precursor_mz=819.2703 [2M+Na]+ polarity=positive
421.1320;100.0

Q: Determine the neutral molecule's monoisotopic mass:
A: 398.1413
Q: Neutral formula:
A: C20H22N4O3S
Q: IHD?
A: 12
Q: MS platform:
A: Bruker timsTOF Pro 2
Q: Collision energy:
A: 40 eV
Q: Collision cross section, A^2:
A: 282.0
